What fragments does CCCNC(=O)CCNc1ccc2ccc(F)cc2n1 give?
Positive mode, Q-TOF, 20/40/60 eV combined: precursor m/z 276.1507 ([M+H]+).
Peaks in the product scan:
72.0445	6	C3H6NO+
114.0916	39	C6H12NO+
119.0298	4
126.0344	13
146.0408	97	C9H5FN+
154.0404	3
163.0673	100	C9H8FN2+
175.0673	68	C10H8FN2+
217.0779	26	C12H10FN2O+
276.1513	48	C15H19FN3O+
Ion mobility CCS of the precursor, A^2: 163.5
